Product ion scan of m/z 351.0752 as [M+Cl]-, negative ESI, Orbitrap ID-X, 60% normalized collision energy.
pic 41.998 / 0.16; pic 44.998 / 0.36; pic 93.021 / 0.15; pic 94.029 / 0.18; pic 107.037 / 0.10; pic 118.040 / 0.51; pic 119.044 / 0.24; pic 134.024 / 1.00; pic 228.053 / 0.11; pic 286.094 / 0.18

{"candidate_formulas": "C16H16N2O5 (-0.4 ppm), C22H14F2 (-1.8 ppm), C12H20F3O4P (+2.1 ppm), C11H16F4N2O4 (+3.7 ppm), C13H17FN2O6 (-4.0 ppm); 28 CHNOPSFCl formulas within 5 ppm", "formula": "C16H16N2O5", "fragments": "286.094 C15H14N2O4-; 94.029 C5H4NO-; 44.998 CHO2-", "diagnostic_ions": "41.998 = cyanate", "smiles": "COCCOc1cc(C(=O)Nc2ccc3c(c2)OCO3)ccn1"}
